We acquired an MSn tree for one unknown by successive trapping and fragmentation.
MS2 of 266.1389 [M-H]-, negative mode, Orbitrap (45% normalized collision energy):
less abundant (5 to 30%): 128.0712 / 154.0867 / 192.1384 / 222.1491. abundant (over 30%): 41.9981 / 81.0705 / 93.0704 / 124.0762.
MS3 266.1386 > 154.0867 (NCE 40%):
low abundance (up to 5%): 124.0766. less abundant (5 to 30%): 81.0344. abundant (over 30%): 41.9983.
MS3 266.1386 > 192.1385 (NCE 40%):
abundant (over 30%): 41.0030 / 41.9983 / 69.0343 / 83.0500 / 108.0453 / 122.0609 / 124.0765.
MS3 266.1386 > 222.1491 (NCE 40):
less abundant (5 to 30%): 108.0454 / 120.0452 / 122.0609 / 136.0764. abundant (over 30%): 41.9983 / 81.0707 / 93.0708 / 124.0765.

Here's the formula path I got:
C14H20NO4- -(C6H8O2)-> C8H12NO2-
C14H20NO4- -(C2H2O3)-> C12H18NO-
C14H20NO4- -(CO2)-> C13H20NO2-
{"formula": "C14H21NO4", "smiles": "O=C(O)C1CCCN(C(=O)C2CC23CCOCC3)C1"}
